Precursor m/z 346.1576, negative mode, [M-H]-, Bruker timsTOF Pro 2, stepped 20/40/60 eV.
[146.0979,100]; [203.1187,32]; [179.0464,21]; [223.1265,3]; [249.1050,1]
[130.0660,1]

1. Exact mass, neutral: 347.1645
2. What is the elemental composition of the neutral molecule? C18H22FN3O3
3. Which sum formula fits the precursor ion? C18H21FN3O3-
4. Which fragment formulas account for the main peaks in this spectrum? 203.1187 C12H15N2O-; 179.0464 C8H7N2O3-; 146.0979 C10H12N-
5. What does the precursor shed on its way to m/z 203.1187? C6H6FNO2
6. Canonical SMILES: CC(C)(CNC(=O)CNC(=O)NCc1ccco1)c1ccccc1F
